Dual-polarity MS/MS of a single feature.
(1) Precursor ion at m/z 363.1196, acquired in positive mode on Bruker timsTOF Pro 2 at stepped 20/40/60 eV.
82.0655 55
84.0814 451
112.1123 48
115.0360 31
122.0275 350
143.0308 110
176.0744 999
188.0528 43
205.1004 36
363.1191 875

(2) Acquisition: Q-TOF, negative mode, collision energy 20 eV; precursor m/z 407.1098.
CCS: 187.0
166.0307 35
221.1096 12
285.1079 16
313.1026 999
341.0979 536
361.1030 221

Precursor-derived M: 362.1123 from 363.1196 as [M+H]+, 362.1116 from 407.1098 as [M+HCOO]-.
formula	C15H20F2N2O4S
fragments	from the [M+HCOO]- precursor, 361.1030 C15H19F2N2O4S-; 341.0979 C15H18FN2O4S-; 313.1026 C14H18FN2O3S-; 166.0307 C8H5FNO2-
smiles	c1(F)cc(F)ccc1OCC(=O)NC1CCN(S(=O)(=O)CC)CC1
